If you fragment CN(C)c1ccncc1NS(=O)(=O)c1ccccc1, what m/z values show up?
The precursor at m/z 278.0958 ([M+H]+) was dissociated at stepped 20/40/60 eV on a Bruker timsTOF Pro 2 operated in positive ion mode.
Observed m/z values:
- productMz=80.0503 | relInt=10 | id=C5H6N+
- productMz=93.0456 | relInt=7 | id=C5H5N2+
- productMz=95.0612 | relInt=13 | id=C5H7N2+
- productMz=107.0611 | relInt=5 | id=C6H7N2+
- productMz=108.0689 | relInt=100 | id=C6H8N2+
- productMz=122.0719 | relInt=43 | id=C6H8N3+
- productMz=137.0954 | relInt=12
- productMz=278.0965 | relInt=35 | id=C13H16N3O2S+
